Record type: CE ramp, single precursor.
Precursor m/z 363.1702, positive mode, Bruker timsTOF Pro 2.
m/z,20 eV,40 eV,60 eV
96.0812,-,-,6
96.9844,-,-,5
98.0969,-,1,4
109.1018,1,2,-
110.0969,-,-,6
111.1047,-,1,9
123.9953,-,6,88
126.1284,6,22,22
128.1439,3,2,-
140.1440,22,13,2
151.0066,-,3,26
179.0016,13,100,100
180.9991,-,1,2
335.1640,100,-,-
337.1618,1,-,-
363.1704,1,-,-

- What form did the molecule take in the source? [M+H]+
- Molecular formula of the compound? C17H23ClN6O
- Proposed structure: n1(-c2ccc(C(=O)NCC3N(C)CCCC3(C)C)c(Cl)c2)cnnn1
